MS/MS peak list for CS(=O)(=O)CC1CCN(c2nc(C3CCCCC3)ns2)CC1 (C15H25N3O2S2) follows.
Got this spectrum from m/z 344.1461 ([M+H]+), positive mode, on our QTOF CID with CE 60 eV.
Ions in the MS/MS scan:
79.054 263 C6H7+
80.050 150 C5H6N+
81.001 101 CH5O2S+
81.070 501 C6H9+
82.065 88 C5H8N+
83.086 165 C6H11+
94.065 329 C6H8N+
95.073 999 C6H9N+
123.092 108
127.032 88 C5H7N2S+
128.053 278 C6H10NS+
141.048 111 C6H9N2S+
142.069 131 C7H12NS+
155.064 228 C7H11N2S+
157.080 114
196.091 349 C9H14N3S+
CCS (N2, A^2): 179.1
